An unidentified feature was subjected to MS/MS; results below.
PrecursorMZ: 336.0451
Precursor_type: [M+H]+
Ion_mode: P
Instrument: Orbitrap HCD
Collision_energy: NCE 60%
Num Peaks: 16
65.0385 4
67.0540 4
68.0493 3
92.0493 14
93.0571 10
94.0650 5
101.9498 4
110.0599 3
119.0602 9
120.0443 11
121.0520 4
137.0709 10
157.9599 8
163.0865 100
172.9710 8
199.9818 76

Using [M+H]+, the arithmetic 336.0451 - 1.0073 gives 335.0378 Da for M.
Allowing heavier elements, C13H14BrN5O fits at -1.0 ppm (RDBE 9).
Can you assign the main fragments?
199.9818 C6H7BrN3+, loss of C7H8N2O
163.0865 C9H11N2O+, loss of C4H4BrN3
137.0709 C7H9N2O+, loss of C6H6BrN3
120.0443 C7H6NO+, loss of C6H9BrN4
119.0602 C7H7N2+, loss of C6H8BrN3O
This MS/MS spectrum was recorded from n1cc(Br)cnc1NCCn1cnc(C2CC2)cc1=O, which has the formula C13H14BrN5O.
